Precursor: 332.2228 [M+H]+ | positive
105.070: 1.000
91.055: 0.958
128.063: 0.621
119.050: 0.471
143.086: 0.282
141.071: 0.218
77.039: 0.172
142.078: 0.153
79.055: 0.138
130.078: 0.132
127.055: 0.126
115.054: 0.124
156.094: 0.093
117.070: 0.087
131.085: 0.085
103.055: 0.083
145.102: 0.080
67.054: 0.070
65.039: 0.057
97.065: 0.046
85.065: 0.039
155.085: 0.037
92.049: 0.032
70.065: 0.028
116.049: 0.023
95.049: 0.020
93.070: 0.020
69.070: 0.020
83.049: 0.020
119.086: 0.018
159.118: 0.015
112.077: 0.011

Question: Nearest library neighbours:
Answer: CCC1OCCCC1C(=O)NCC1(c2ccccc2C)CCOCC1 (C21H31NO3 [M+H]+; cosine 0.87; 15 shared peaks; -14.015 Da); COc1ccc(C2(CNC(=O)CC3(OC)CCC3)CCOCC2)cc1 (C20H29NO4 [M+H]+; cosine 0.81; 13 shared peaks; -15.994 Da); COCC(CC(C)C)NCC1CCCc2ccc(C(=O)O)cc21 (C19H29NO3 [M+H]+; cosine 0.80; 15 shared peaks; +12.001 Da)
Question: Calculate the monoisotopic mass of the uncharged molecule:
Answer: 331.2147
Question: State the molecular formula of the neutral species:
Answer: C20H29NO3
Question: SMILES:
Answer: COC1(CC(=O)NCC2(c3ccccc3C)CCOCC2)CCC1
Question: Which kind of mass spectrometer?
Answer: Bruker timsTOF Pro 2
Question: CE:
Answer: 60 eV
Question: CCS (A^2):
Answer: 181.6
